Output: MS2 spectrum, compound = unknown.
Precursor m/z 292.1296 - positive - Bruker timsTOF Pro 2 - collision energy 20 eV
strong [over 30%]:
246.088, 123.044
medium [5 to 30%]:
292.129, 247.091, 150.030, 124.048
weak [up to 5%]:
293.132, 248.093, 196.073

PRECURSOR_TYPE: [M+H]+
Mass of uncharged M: 291.1219
Proposed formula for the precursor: C14H18N3O4+
Peak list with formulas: 246.088 C12H12N3O3+, 150.030 C6H4N3O2+, 123.044 C7H7O2+
Determine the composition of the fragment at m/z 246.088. C12H12N3O3+
Losses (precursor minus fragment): C2H6O (ethanol) to 246.088
Give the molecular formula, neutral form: C14H17N3O4
Count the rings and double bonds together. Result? 8
What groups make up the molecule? ester; amide; furan; pyrazole
Give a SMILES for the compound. Cc1cc(C)oc1C(=O)Nc1nn(C)cc1C(=O)OCC
